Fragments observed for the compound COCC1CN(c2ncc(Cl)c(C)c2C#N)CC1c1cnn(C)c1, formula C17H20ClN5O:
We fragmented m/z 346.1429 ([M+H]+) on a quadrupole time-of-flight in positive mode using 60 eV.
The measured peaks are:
> peak 95.061 I=0.47
> peak 117.046 I=0.43
> peak 118.053 I=0.38
> peak 123.995 I=0.31
> peak 126.011 I=0.40
> peak 151.006 I=0.62
> peak 153.022 I=0.54
> peak 180.032 I=1.00
Ion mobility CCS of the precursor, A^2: 185.3
